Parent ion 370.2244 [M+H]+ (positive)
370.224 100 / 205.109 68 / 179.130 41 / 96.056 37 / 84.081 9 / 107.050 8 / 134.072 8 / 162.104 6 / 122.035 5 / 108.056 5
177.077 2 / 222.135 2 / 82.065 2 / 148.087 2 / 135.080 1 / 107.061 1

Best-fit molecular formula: C20H27N5O2. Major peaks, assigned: 205.109 C10H13N4O+; 179.130 C9H15N4+; 96.056 C4H6N3+. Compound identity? N-[4-(4-hydroxyphenyl)butan-2-yl]-4-[(pyridazin-3-yl)amino]piperidine-1-carboxamide. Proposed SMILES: CC(CCc1ccc(O)cc1)NC(=O)N1CCC(Nc2cccnn2)CC1. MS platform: Bruker timsTOF Pro 2. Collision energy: stepped 20/40/60 eV. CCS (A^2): 184.5.
